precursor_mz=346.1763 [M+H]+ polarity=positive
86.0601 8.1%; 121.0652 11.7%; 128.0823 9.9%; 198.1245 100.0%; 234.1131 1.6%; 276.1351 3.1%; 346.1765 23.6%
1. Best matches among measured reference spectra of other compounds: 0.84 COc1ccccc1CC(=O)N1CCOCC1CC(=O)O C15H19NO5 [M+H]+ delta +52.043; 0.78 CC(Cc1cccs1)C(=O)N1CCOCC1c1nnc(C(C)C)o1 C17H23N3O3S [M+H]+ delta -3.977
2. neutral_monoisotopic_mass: 345.1689
3. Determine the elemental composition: C18H23N3O4
4. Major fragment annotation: 276.1351 C14H18N3O3+, 198.1245 C9H16N3O2+, 128.0823 C5H10N3O+, 121.0652 C8H9O+, 86.0601 C4H8NO+
5. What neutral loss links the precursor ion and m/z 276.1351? C4H6O
6. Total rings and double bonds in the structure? 9
7. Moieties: amide; methoxy; benzene ring; morpholine
8. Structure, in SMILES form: COc1ccc(CC(=O)N2CCOC(c3noc(C(C)C)n3)C2)cc1
9. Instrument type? Bruker timsTOF Pro 2
10. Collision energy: 20 eV
11. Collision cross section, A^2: 183.9
